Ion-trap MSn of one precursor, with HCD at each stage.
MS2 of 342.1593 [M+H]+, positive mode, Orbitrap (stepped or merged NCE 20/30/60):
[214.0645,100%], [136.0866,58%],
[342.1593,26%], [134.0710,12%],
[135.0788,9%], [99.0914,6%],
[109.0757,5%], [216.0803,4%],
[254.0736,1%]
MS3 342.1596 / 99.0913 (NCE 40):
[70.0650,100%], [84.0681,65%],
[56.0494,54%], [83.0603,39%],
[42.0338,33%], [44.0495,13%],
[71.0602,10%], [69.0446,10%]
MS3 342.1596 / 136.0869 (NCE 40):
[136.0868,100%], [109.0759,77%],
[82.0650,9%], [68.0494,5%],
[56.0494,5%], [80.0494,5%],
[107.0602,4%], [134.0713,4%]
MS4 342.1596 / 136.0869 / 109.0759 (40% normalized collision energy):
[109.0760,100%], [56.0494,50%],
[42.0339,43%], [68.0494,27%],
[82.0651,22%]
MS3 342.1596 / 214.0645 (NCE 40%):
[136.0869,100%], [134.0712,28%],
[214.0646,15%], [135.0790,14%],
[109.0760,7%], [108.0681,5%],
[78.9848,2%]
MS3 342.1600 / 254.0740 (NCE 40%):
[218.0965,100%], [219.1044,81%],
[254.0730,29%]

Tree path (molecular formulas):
C14H24N5O3S+, minus C9H13N3O3S gives C5H11N2+
C14H24N5O3S+, minus C7H14N2O3S gives C7H10N3+, minus CHN gives C6H9N2+
C14H24N5O3S+, minus C6H12N2O gives C8H12N3O2S+
formula	C14H23N5O3S
smiles	CN1CCN(C(=O)C2c3cnn(C)c3CCN2S(C)(=O)=O)CC1
name	1-{5-methanesulfonyl-1-methyl-1H,4H,5H,6H,7H-pyrazolo[4,3-c]pyridine-4-carbonyl}-4-methylpiperazine
